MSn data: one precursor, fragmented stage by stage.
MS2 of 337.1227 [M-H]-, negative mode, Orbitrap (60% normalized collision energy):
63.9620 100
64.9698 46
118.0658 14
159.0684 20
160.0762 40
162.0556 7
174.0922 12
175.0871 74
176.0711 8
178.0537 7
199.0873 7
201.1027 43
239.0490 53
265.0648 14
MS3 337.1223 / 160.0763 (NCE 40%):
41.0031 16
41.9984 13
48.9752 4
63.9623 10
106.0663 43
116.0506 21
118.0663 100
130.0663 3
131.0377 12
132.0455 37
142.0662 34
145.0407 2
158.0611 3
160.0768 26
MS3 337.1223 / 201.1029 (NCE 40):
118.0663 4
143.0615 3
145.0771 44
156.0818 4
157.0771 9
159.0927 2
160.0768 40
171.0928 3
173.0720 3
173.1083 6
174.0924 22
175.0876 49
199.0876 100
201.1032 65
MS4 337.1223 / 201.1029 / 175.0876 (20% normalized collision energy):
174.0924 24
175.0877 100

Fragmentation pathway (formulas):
C16H21N2O4S-, minus C6H11NO3S gives C10H10NO-
1. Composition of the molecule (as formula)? C16H22N2O4S
2. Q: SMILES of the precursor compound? O=C1CCCc2cc(S(=O)(=O)NC3CCC(O)CC3)ccc2N1
